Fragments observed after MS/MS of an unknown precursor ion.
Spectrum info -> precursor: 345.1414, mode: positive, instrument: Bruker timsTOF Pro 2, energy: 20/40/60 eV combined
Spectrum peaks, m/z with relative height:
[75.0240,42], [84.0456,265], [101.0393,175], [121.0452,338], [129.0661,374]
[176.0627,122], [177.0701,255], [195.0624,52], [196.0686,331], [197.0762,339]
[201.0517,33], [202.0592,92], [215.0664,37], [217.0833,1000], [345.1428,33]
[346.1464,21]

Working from [M+H]+: M = 345.1414 - 1.0073 = 344.1341 Da.
Against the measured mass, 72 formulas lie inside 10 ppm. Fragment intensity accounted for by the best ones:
C13H26ClFN2O3S +1.3 ppm, 74%
C19H18F2N2O2 +1.4 ppm, 92%
C11H25FN4O3S2 -3.2 ppm, 71%
Record: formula C19H18F2N2O2; mass accuracy +1.4 ppm; RDBE 11; chosen by fragment support.
Interpretation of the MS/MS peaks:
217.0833 C14H11F2+, loss of C5H8N2O2
197.0762 C14H10F+, loss of C5H9FN2O2
196.0686 C14H9F+, loss of C5H10FN2O2
177.0701 C14H9+, loss of C5H10F2N2O2
129.0661 C5H9N2O2+, loss of C14H10F2
121.0452 C8H6F+, loss of C11H13FN2O2
84.0456 C4H6NO+, loss of C15H13F2NO
Matched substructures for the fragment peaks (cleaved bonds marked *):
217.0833 *C(Cc1cccc(F)c1)c1cccc(F)c1
129.0661 *NC(=O)C1CCC(=O)N1
84.0456 *C1CCC(=O)N1
Candidate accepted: O=C1CCC(C(=O)NC(Cc2cccc(F)c2)c2cccc(F)c2)N1, C19H18F2N2O2.
